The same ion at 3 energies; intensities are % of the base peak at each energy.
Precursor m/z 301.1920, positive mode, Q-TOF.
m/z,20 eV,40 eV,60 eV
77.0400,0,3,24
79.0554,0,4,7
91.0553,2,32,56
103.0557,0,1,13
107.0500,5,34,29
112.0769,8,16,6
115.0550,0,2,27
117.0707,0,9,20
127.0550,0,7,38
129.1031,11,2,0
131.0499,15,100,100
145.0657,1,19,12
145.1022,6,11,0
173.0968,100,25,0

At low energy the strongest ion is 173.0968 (C12H13O+), but at high energy 131.0499 (C9H7O+) outgrows it.
Adduct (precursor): [M+H]+
Which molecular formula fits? C18H24N2O2
What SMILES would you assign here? O=C(NCCNC1CC2(CCC2)Oc2ccccc21)C1CC1
